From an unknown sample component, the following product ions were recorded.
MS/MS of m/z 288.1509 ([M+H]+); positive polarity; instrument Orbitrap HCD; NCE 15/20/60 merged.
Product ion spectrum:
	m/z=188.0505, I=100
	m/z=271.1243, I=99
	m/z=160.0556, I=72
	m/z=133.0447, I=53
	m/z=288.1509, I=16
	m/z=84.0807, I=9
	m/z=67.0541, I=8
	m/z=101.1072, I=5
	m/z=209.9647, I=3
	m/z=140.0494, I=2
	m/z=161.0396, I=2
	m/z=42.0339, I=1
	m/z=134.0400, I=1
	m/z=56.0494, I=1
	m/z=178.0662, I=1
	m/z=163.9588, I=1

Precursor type [M+H]+; M(neutral) = 288.1509 - 1.0073 = 287.1436 Da.
There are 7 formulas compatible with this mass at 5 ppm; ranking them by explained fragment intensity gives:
C16H18FN3O +0.8 ppm, 99%
C8H20ClF2N7 -0.2 ppm, 61%
C18H22ClN -1.6 ppm, 34%
C13H19F2N3O2 -3.2 ppm, 7%
C19H17N3 +4.8 ppm, 7%
C16H18FN3O (+0.8 ppm, RDBE 9) gives the best fit to the product ions.
Peak-by-peak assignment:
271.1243 C16H16FN2O+, loss of ammonia (H3N)
188.0505 C11H7FNO+, loss of C5H12N2
160.0556 C10H7FN+, loss of C6H12N2O
101.1072 C5H13N2+, loss of C11H6FNO
84.0807 C5H10N+, loss of C11H9FN2O
67.0541 C5H7+, loss of C11H12FN3O
Fragmentation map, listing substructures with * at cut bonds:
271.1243 *C(CNC(=O)c1c[nH]cc1-c1ccc(F)cc1)C1CC1
188.0505 *C(=O)c1c[nH]cc1-c1ccc(F)cc1
160.0556 *c1c[nH]cc1-c1ccc(F)cc1
101.1072 *NCC(N)C1CC1
Correct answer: C(N)(CNC(=O)c1c[nH]cc1-c1ccc(F)cc1)C1CC1 with formula C16H18FN3O
